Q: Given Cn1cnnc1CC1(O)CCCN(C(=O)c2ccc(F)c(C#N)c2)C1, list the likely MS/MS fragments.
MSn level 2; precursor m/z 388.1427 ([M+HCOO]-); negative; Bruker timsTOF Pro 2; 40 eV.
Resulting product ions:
mz	I(rel) [%]
120.025	18
124.040	6
148.040	3
162.038	4
174.024	16
175.031	22
197.084	2
201.050	5
202.018	81
218.063	4
225.067	11
227.063	68
241.096	2
243.059	3
245.073	100
322.134	4
Ion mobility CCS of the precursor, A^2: 185.6
